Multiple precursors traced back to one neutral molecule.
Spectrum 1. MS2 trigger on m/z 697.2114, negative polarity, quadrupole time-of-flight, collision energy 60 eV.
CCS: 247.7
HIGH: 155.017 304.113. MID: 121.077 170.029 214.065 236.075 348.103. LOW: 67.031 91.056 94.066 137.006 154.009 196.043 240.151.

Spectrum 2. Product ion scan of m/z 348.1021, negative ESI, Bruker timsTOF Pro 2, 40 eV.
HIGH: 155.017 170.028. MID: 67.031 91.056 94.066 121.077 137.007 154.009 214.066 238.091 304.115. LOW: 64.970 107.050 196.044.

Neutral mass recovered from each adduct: 349.1093 from 697.2114 as [2M-H]-; 349.1094 from 348.1021 as [M-H]-.
Formula	C16H19N3O4S
Fragments	from the [M-H]- precursor, 170.028 C7H8NO2S-; 155.017 C7H7O2S-; 137.007 C7H5OS-; 91.056 C7H7-; 67.031 C3H3N2-
Smiles	Cc1ccccc1S(=O)(=O)N1CCCC(n2cc(C(=O)O)cn2)C1
